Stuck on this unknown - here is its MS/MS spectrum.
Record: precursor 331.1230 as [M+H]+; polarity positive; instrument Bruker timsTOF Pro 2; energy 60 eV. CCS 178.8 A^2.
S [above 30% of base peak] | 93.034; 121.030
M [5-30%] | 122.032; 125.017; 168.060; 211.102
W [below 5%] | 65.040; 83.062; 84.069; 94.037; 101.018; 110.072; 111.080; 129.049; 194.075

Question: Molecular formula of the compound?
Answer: C16H18N4O2S
Question: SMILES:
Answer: C1(c2nnc(N3CCN(C(=O)c4ccc(O)cc4)CC3)s2)CC1
